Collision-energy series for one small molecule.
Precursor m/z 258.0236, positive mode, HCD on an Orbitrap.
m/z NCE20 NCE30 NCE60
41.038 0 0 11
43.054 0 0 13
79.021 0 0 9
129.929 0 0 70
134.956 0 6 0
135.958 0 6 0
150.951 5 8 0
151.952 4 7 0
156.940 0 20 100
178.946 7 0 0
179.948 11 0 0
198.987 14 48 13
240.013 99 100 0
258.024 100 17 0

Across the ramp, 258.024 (C9H13BrN3O+) is the base peak at the low end and 156.940 (C4H2BrN2+) at the high end.
Fragmented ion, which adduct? [M+H]+
Annotated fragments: 240.013 C9H11BrN3+; 198.987 C7H8BrN2+; 156.940 C4H2BrN2+; 43.054 C3H7+; 41.038 C3H5+
What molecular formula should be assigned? C9H12BrN3O
Best-matching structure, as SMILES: CNC(=O)c1nc(C(C)C)ncc1Br
